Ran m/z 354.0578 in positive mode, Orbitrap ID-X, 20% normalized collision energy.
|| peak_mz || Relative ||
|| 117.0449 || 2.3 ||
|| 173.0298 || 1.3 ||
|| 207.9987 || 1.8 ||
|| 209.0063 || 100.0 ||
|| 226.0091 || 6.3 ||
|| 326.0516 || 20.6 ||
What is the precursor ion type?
[M+H]+
Mass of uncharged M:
353.0502
Formula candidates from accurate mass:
C17H12ClN5S (+0.9 ppm), C9H16ClN7O2S2 (+2.8 ppm), C11H13F2N3O6S (+3.4 ppm); 59 CHNOPSFCl formulas within 5 ppm
Identify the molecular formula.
C17H12ClN5S
Suggested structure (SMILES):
Cc1cc(Sc2nnnn2-c2ccccc2)nc2ccc(Cl)cc12
